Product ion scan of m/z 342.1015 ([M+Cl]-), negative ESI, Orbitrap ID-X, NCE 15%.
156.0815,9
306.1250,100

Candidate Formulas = C18H17N3O2 (+0.1 ppm), C8H15F2N9O2 (+1.4 ppm), C12H22ClF4NO (-1.6 ppm); 16 CHNOPSFCl formulas within 5 ppm
Formula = C18H17N3O2
Precursor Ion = C18H17ClN3O2-
Neutral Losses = ClH (hydrogen chloride) to 306.1250
Smiles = COc1ccc(NC(=O)C(c2ccccc2)n2cccc2)cn1
